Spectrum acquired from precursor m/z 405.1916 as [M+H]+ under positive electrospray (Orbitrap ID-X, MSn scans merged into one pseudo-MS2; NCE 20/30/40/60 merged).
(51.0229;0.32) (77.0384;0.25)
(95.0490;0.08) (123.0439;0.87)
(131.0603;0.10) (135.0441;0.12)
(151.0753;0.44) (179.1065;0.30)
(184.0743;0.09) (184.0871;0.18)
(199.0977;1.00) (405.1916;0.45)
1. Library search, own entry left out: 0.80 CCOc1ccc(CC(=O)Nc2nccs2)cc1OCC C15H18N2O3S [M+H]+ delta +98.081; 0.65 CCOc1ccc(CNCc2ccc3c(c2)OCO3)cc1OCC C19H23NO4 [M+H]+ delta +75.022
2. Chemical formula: C23H24N4O3
3. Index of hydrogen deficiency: 14
4. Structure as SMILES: CCOc1ccc(Cc2nc(-c3cccc(-c4ccnn4C)c3)no2)cc1OCC
5. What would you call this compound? 5-[(3,4-DIETHOXYPHENYL)METHYL]-3-[3-(1-METHYL-1H-PYRAZOL-5-YL)PHENYL]-1,2,4-OXADIAZOLE
